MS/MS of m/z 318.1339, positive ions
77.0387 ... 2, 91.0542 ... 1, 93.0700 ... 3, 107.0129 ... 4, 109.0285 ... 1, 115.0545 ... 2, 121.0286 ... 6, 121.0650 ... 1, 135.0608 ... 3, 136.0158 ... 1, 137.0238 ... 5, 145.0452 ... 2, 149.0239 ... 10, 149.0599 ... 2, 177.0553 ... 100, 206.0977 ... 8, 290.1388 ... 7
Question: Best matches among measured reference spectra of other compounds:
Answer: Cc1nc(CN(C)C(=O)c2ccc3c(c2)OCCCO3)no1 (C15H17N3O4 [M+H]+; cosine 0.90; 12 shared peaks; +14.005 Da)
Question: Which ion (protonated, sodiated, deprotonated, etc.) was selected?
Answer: [M+H-NH3]+
Question: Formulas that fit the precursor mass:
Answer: C8H24F2N8S2 (-0.5 ppm), C17H22N2O5 (+0.9 ppm), C10H19F5N6O (-2.6 ppm), C10H19FN8O4 (+5.5 ppm); 50 CHNOPSFCl formulas within 10 ppm
Question: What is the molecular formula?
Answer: C17H22N2O5
Question: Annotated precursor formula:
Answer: C17H20NO5+
Question: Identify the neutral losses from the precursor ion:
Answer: CO (carbon monoxide) to 290.1388
Question: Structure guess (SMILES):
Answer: COCC1(C(N)=O)CCCN1C(=O)c1ccc2c(c1)OCCCO2
Question: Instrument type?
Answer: Bruker timsTOF Pro 2
Question: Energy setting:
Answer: 20/40/60 eV combined
Question: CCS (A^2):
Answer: 173.1
